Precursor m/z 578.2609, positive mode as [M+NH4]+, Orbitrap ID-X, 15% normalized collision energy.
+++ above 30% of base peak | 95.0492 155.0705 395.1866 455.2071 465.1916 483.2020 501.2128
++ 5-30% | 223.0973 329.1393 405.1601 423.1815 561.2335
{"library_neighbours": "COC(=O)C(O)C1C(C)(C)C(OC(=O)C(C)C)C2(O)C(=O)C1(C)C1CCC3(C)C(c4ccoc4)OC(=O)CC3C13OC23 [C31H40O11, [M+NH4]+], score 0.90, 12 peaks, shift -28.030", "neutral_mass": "560.2258", "formula": "C29H36O11", "fragments": "483.2020 C27H31O8+; 465.1916 C27H29O7+; 155.0705 C8H11O3+", "class": "Prenol lipids / Triterpenoids", "smiles": "COC(=O)C(O)C1C(C)(C)C(OC(C)=O)C2(O)C(=O)C1(C)C1CCC3(C)C(c4ccoc4)OC(=O)CC3C13OC23"}
